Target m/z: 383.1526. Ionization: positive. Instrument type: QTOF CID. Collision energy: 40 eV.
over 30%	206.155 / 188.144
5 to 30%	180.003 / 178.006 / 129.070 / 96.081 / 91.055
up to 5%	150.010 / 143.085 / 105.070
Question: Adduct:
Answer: [M+H]+
Question: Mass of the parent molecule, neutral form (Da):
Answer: 382.1448
Question: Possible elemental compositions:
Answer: C22H23ClN2O2 (+1.4 ppm), C12H18N10O5 (-2.2 ppm), C13H27N4O5PS (+3.5 ppm); 112 CHNOPSFCl formulas within 10 ppm
Question: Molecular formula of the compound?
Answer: C22H23ClN2O2
Question: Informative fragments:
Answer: 91.055 = benzyl/tropylium
Question: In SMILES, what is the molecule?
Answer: O=C(c1[nH]c2ccccc2c1Cl)N1CCCC(CO)(Cc2ccccc2)C1
Question: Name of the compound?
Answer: [3-benzyl-1-(3-chloro-1H-indole-2-carbonyl)piperidin-3-yl]methanol
